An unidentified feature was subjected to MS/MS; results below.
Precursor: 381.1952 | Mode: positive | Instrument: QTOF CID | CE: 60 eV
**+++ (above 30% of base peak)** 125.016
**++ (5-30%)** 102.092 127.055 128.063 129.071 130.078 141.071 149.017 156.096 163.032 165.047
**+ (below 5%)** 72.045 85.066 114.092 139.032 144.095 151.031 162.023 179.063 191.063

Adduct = [M+NH4]+
Formula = C18H25N3O3S
Smiles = COc1cc(C(C)NC(=O)N(C)Cc2cscn2)ccc1OC(C)C
